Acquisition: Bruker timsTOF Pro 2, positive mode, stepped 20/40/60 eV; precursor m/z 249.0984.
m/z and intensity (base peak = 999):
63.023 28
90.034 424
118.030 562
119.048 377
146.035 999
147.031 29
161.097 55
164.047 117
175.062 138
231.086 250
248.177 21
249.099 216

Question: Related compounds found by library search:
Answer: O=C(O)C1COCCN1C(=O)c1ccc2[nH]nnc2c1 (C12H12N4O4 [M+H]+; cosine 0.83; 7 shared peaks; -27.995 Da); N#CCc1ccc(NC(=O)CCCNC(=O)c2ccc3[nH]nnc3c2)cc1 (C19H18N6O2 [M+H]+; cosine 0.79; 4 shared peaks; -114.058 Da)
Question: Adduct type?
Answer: [M+H]+
Question: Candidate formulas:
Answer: C11H12N4O3 (+0.7 ppm), C6H13ClN8O (+4.2 ppm), C9H9FN8 (-9.3 ppm); 14 CHNOPSFCl formulas within 10 ppm
Question: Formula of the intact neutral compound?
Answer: C11H12N4O3
Question: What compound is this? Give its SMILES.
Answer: CC(CNC(=O)c1ccc2[nH]nnc2c1)C(=O)O
